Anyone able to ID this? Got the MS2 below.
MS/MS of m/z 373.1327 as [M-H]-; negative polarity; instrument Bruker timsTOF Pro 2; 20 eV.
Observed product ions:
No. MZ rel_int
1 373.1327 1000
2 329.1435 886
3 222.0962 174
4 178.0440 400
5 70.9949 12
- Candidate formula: C18H22N4O3S
- Structure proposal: Cc1nc(-c2cnn(C)c2)sc1C(=O)N1C(C(=O)O)CC2CCCCC21
- Exam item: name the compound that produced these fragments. 1-[4-methyl-2-(1-methyl-1H-pyrazol-4-yl)-1,3-thiazole-5-carbonyl]-octahydro-1H-indole-2-carboxylic acid
